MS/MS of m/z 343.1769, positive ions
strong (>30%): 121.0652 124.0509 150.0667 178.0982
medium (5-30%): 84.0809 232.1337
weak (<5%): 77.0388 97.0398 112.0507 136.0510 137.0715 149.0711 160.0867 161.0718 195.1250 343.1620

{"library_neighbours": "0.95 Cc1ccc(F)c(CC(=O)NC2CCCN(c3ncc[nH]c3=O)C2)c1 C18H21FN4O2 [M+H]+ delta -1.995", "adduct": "[M+H]+", "candidate_formulas": "C18H22N4O3 (+1.3 ppm), C15H23FN4O4 (-2.1 ppm), C16H27N2O4P (-3.6 ppm), C14H26F3N2O2P (+3.6 ppm), C11H27FN6OS2 (+7.1 ppm); 49 CHNOPSFCl formulas within 10 ppm", "formula": "C18H22N4O3", "fragments": "232.1337 C14H18NO2+; 178.0982 C9H12N3O+; 150.0667 C7H8N3O+; 124.0509 C5H6N3O+; 121.0652 C8H9O+", "smiles": "COc1ccc(CC(=O)NC2CCCN(c3ncc[nH]c3=O)C2)cc1", "instrument": "Bruker timsTOF Pro 2", "collision_energy": "40 eV", "ccs": "180.5"}
